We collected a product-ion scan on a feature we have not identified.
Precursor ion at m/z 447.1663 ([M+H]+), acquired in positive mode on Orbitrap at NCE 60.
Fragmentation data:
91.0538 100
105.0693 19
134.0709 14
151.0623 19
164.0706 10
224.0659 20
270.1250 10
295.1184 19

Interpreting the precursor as [M+H]+ gives M = 447.1663 - 1.0073, i.e. 446.1590 Da.
Mass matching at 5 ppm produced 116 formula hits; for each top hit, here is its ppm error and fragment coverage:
C24H22N4O5 0.0 ppm, 100%
C15H24FN8O5P -0.2 ppm, 100%
C22H24F2N4O2S +0.5 ppm, 100%
C14H20F2N10O5 +0.9 ppm, 100%
C17H22N10O3S -1.5 ppm, 100%
Candidate C24H22N4O5 preferred (0.0 ppm, RDBE 16); candidates such as C14H20F2N10O5 achieve the same coverage only with more heteroatom kinds.
Annotated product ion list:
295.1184 C16H15N4O2+, loss of C8H8O3
270.1250 C15H16N3O2+, loss of C9H7NO3
164.0706 C9H10NO2+, loss of C15H13N3O3
134.0709 C7H8N3+, loss of C17H15NO5
91.0538 C7H7+, loss of C17H16N4O5; benzyl/tropylium
Hence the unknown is O=c1c2cc(C(=O)Nc3ccc4c(c3)OCCO4)n(Cc3ccccc3)c2n(C)c(=O)n1C, corresponding to C24H22N4O5.
